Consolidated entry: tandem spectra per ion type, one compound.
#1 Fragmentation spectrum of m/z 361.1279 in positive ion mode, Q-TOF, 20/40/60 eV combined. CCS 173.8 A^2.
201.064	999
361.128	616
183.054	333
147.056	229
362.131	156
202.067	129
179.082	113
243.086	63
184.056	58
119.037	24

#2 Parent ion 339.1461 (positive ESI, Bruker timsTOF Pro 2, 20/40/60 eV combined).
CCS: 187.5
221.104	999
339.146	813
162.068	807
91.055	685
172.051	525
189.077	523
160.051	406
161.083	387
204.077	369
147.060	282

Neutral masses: 338.1387 from 361.1279 as [M+Na]+, 338.1388 from 339.1461 as [M+H]+.
Elemental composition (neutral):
C18H18N4O3
Fragmentation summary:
from the [M+H]+ precursor, 221.104 C10H13N4O2+; 189.077 C9H9N4O+; 172.051 C9H6N3O+; 161.083 C8H9N4+; 91.055 C7H7+
Give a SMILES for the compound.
COC(=O)Nc1cccc(NCc2noc(Cc3ccccc3)n2)c1
